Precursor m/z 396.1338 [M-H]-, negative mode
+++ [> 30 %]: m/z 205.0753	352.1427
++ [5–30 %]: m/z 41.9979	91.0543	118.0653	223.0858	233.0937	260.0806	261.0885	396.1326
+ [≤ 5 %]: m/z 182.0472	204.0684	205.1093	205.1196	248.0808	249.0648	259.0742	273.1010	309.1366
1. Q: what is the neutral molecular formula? C24H19N3O3
2. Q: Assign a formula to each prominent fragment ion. 352.1427 C23H18N3O-, 205.0753 C14H9N2-, 91.0543 C7H7-
3. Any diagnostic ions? 41.9979 = cyanate
4. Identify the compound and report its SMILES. c1(CC(NC(=O)c2cc(-c3ccccn3)nc3ccccc23)C(=O)O)ccccc1
5. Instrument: Orbitrap ID-X
6. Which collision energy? NCE 20/30/60 merged
